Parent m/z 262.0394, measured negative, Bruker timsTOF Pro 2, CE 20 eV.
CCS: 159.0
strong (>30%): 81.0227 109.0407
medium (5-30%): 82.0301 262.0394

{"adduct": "[M-H]-", "formula": "C12H10ClN3O2", "rdbe": "9", "smiles": "O=C(Cn1ncccc1=O)Nc1cccc(Cl)c1"}
